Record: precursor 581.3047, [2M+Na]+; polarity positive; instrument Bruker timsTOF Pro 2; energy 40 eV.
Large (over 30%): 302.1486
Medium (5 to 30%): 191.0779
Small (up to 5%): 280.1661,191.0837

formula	C14H21N3O3
precursor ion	C28H42N6NaO6+
fragments	302.1486 C14H21N3NaO3+
smiles	Cc1nn(C)c(C)c1CC(=O)N(CC(=O)O)CC1CC1
name	2-[N-(cyclopropylmethyl)-2-(1,3,5-trimethyl-1H-pyrazol-4-yl)acetamido]acetic acid
